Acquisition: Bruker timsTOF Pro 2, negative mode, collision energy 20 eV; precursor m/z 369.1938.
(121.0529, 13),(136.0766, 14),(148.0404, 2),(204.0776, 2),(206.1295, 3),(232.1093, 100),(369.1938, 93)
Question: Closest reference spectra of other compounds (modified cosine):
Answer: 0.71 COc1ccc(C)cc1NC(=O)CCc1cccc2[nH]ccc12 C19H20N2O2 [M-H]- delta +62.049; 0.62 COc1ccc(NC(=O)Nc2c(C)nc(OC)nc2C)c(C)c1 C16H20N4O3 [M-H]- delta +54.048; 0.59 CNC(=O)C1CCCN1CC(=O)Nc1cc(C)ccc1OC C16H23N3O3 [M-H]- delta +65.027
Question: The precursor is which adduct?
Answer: [M-H]-
Question: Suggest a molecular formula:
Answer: C20H26N4O3
Question: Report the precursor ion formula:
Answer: C20H25N4O3-
Question: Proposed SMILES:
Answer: CCc1nn(C)cc1C(=O)N1CCCC1C(=O)Nc1cc(C)ccc1OC
